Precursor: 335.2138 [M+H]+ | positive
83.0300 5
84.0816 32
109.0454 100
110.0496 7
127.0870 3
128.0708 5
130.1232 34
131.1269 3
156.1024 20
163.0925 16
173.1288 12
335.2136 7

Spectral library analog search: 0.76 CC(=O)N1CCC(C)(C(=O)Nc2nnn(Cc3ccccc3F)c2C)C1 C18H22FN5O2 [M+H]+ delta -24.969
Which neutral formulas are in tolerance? C19H27FN2O2 (+2.6 ppm), C24H27F (-9.4 ppm), C17H26F4N2 (+9.9 ppm); 22 CHNOPSFCl formulas within 10 ppm
Assigned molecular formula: C19H27FN2O2
Which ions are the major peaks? 130.1232 C7H16NO+; 109.0454 C7H6F+; 84.0816 C5H10N+
Does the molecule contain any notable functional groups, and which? urea; benzene ring; piperidine; aryl fluoride
Q: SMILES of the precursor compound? C1(OCC)CCN(C(=O)NC(c2ccc(F)cc2)C2CCC2)CC1
Instrument: Bruker timsTOF Pro 2
Which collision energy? stepped 20/40/60 eV
